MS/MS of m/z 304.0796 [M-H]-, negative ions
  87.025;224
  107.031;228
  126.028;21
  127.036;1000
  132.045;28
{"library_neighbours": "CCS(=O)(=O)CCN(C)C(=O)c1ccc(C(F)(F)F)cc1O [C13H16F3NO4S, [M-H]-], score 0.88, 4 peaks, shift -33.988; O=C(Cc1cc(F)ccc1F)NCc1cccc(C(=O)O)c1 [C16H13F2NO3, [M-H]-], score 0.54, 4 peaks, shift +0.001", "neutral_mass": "305.0863", "formula": "C16H13F2NO3", "smiles": "O=C(Cc1ccc(F)c(F)c1)NCc1cccc(C(=O)O)c1", "instrument": "Bruker timsTOF Pro 2", "collision_energy": "40 eV", "ccs": "169.1"}
